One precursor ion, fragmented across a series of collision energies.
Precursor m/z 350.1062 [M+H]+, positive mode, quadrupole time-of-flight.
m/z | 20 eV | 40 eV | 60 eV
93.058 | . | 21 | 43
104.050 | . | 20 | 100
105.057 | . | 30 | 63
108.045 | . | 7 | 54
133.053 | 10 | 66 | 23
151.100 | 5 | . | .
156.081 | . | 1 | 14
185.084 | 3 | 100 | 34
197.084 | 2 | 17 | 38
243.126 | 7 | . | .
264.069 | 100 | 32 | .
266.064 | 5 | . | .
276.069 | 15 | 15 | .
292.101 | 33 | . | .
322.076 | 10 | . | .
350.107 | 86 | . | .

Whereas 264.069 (C13H14NO3S+) is the most intense fragment under gentle conditions, 104.050 (C7H6N+) prevails under harsh ones.
Formula: C17H19NO5S
Smiles: CCOCC(=O)Nc1ccc(Oc2ccc(S(C)(=O)=O)cc2)cc1
